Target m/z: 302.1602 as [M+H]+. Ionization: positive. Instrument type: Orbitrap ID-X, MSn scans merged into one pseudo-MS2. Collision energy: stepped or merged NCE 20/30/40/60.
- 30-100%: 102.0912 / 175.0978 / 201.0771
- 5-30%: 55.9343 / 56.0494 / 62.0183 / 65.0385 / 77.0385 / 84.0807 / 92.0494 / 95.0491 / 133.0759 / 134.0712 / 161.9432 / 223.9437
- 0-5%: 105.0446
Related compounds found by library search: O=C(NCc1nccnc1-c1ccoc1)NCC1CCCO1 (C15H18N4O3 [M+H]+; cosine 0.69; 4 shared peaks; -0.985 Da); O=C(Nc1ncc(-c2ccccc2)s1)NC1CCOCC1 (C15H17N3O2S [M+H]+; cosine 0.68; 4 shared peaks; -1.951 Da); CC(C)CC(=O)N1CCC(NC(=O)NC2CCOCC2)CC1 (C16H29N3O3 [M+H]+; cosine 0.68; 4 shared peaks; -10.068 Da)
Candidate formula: C15H19N5O2
Precursor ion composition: C15H20N5O2+
Note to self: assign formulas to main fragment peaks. 201.0771 C10H9N4O+, 175.0978 C9H11N4+, 102.0912 C5H12NO+, 92.0494 C6H6N+, 65.0385 C5H5+
Signature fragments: 77.0385 = phenyl
Structure, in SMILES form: Cc1nc(NC(=O)N2CCCC2CO)nn1-c1ccccc1
Assigned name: 2-(hydroxymethyl)-N-(5-methyl-1-phenyl-1H-1,2,4-triazol-3-yl)pyrrolidine-1-carboxamide
